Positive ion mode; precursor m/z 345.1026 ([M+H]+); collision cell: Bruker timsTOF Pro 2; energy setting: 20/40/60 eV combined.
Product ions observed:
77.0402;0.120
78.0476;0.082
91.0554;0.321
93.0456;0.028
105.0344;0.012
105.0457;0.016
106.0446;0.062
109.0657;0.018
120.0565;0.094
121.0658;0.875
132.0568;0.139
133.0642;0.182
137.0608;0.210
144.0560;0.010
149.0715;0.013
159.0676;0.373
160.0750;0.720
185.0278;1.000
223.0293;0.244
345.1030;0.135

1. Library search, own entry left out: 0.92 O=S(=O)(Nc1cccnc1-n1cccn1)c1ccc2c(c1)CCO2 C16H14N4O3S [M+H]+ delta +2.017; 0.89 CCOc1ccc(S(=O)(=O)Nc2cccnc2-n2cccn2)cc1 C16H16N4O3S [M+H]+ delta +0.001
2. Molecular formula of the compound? C16H16N4O3S
3. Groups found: methoxy; sulfonamide; benzene ring; pyridine; pyrazole
4. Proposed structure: COc1ccc(S(=O)(=O)Nc2cccnc2-n2cccn2)c(C)c1
